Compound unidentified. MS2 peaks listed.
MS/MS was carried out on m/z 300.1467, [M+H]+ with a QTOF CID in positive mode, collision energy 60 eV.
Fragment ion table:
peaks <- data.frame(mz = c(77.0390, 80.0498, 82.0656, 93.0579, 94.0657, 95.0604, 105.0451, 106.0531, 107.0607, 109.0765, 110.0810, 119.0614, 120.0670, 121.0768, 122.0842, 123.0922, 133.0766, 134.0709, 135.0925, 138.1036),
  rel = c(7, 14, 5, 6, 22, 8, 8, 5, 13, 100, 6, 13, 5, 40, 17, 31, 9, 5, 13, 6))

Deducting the [M+H]+ adduct from the precursor gives 300.1467 - 1.0073 = 299.1394 Da.
Candidates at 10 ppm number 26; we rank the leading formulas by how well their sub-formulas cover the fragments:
C15H17N5O2 +4.0 ppm, 97%
C10H18ClN9 +6.9 ppm, 97%
C20H17N3 -9.4 ppm, 97%
Fragment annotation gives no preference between C15H17N5O2 and C20H17N3; C15H17N5O2 is the formula (+4.0 ppm, RDBE 10).
Fragment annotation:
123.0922 C7H11N2+, loss of C8H7N3O2
122.0842 C7H10N2+, loss of C8H8N3O2
121.0768 C7H9N2+, loss of C8H9N3O2
109.0765 C6H9N2+, loss of C9H9N3O2
94.0657 C6H8N+, loss of C9H10N4O2
Which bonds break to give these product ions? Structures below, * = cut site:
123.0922 *CC(*)c1cnn(C)c1C
122.0842 *CC(*)c1cnn(C)c1C
121.0768 *CC(*)c1cnn(C)c1C
109.0765 *C(*)c1cnn(C)c1C
Structure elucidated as Cc1c(C2CNCC2c2nc(-c3ccco3)no2)cnn1C; its formula is C15H17N5O2.
